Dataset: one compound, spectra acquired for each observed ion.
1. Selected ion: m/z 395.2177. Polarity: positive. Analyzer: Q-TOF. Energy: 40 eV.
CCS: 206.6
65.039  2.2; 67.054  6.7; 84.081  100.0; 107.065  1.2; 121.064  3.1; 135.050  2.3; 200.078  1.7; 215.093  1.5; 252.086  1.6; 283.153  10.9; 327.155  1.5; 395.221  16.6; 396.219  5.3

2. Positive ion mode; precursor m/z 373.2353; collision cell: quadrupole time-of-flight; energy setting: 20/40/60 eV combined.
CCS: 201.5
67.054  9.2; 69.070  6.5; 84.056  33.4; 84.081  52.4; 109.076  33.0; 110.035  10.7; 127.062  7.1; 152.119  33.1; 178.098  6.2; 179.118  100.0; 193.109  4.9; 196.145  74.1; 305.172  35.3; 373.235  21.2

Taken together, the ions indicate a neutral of 372.2285 from 395.2177 as [M+Na]+, 372.2280 from 373.2353 as [M+H]+.
{"formula": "C19H28N6O2", "fragments": "from the [M+H]+ precursor, 305.172 C14H21N6O2+, 196.145 C10H18N3O+, 179.118 C10H15N2O+, 84.081 C5H10N+, 84.056 C3H6N3+", "smiles": "CC(C)c1nc(C2(NC(=O)Nc3cnn(C(C)C4CC4)c3)CCCC2)no1"}
